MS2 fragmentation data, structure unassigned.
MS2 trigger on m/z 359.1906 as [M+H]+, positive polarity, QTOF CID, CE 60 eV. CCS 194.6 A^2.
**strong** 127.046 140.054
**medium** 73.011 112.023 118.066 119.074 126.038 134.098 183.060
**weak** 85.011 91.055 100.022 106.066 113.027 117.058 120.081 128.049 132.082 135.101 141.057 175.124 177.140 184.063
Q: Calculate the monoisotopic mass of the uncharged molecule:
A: 358.1827
Q: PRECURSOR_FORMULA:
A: C19H27N4OS+
Q: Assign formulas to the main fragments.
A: 140.054 C7H10NS+; 134.098 C9H12N+; 127.046 C6H9NS+; 126.038 C6H8NS+; 112.023 C5H6NS+
Q: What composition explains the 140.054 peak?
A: C7H10NS+
Q: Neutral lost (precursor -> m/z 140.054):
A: C12H17N3O
Q: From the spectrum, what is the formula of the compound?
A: C19H26N4OS
Q: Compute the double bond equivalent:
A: 9
Q: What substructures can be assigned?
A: aniline nitrogen, urea, benzene ring, piperazine, thiazole
Q: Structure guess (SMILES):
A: Cc1cnc(C(C)CNC(=O)N2CCN(c3ccccc3C)CC2)s1
Q: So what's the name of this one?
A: N-[2-(5-methyl-1,3-thiazol-2-yl)propyl]-4-(2-methylphenyl)piperazine-1-carboxamide
